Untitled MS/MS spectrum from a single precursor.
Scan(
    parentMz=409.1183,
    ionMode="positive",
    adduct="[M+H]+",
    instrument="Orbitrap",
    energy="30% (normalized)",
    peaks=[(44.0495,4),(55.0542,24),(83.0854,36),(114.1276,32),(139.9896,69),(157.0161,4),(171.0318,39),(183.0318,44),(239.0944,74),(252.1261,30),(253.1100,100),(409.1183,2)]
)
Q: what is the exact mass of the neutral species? 408.1120
Formula, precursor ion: C19H23Cl2N4O2+
Suggest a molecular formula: C19H22Cl2N4O2
functional_groups: amide; pyridine; aryl chloride
SMILES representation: CC(C)CC(CN(C)C(=O)c1ccncc1Cl)NC(=O)c1ccncc1Cl
